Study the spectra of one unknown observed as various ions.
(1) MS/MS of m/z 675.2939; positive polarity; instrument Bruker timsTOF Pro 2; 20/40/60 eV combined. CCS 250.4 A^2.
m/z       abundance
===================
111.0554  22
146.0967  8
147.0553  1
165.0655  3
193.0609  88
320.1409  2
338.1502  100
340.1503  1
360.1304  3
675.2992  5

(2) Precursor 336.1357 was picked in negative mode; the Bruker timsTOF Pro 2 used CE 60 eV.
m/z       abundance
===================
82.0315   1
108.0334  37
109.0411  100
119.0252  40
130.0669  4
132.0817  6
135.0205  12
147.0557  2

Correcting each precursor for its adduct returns 337.1433 from 675.2939 as [2M+H]+, 337.1430 from 336.1357 as [M-H]-.
Formula: C19H19N3O3. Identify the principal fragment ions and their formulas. from the [2M+H]+ precursor, 338.1502 C19H20N3O3+; 193.0609 C9H9N2O3+; 165.0655 C8H9N2O2+; 146.0967 C10H12N+; 111.0554 C5H7N2O+. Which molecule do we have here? 1-(2,3-dihydro-1H-inden-5-yl)-N-(4-hydroxypyridin-3-yl)-5-oxopyrrolidine-3-carboxamide. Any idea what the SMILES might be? O=C(Nc1cnccc1O)C1CC(=O)N(c2ccc3c(c2)CCC3)C1.
